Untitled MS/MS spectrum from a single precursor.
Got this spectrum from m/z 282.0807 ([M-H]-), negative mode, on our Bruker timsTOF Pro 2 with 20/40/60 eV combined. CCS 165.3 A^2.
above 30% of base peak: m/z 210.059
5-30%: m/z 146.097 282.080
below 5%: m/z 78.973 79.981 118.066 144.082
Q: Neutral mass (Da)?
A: 283.0878
Q: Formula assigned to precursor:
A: C13H16NO4S-
Q: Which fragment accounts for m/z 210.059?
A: C10H12NO2S-
Q: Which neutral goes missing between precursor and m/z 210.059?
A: C3H4O2
Q: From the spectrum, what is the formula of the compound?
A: C13H17NO4S
Q: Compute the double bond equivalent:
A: 6
Q: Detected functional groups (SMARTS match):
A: carboxylic acid, sulfonamide, benzene ring
Q: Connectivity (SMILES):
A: O=C(O)CCNS(=O)(=O)c1ccc2c(c1)CCCC2
Q: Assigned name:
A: 3-(5,6,7,8-tetrahydronaphthalene-2-sulfonamido)propanoic acid
